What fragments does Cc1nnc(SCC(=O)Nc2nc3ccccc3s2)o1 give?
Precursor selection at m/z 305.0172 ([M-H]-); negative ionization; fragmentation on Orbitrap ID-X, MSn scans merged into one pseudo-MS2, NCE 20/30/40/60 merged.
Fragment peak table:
peakList = [(57.9755, 88), (83.0249, 20), (114.9969, 35), (148.0099, 32), (149.0176, 89), (174.0130, 100), (231.0343, 41), (263.0064, 31)]
